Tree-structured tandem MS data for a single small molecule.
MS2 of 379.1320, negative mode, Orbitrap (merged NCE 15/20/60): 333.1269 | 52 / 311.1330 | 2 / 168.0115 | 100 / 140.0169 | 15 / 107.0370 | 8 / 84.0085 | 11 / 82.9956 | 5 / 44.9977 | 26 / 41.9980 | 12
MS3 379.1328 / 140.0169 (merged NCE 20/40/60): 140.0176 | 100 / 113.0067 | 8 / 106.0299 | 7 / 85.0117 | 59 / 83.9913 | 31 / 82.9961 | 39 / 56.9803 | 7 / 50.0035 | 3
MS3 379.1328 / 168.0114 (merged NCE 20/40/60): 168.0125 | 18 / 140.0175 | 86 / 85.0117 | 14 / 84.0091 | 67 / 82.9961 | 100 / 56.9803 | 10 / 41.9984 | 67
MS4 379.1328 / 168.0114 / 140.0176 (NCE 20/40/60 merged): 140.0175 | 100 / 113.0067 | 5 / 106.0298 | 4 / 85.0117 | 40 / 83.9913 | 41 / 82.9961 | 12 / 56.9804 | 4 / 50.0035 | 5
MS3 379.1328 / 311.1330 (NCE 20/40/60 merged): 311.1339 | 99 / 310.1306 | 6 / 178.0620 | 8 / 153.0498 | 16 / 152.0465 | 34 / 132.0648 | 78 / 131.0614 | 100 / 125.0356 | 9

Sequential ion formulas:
C18H23N2O5S-, minus C12H17NO4 gives C6H6NOS-
C18H23N2O5S-, minus C11H17NO3 gives C7H6NO2S-, minus CO gives C6H6NOS-
{"adduct": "[M+HCOO]-", "formula": "C17H22N2O3S", "smiles": "CCCCOc1ccc(NC(=O)NCC(O)c2cccs2)cc1"}
